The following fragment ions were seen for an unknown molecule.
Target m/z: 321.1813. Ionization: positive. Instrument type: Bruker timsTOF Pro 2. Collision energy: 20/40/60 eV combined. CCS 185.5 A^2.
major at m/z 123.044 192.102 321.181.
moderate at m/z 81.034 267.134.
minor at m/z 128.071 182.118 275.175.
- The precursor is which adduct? [M+H]+
- Neutral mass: 320.1736
- Precursor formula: C17H25N2O4+
- Exercise: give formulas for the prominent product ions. 267.134 C13H19N2O4+, 192.102 C11H14NO2+, 128.071 C6H10NO2+, 123.044 C7H7O2+, 81.034 C5H5O+
- Suggest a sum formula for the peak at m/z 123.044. C7H7O2+
- Product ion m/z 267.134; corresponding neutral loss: C4H6
- Neutral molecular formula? C17H24N2O4
- How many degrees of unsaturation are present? 7
- Identify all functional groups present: carboxylic acid, amide, tertiary amine, furan
- Which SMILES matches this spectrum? Cc1cc(C(=O)NC2CC(N(CC(=O)O)CC3CC3)C2)c(C)o1
